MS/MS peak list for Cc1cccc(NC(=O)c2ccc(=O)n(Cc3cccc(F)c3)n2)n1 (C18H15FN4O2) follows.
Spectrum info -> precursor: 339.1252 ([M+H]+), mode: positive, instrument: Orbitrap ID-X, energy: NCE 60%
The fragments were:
mz: 109.0443,110.0595,92.0490,135.0549,65.0382,249.0667
abundance: 100,9,6,5,3,2
annotation: C7H6F+,-,C6H6N+,C7H7N2O+,-,-
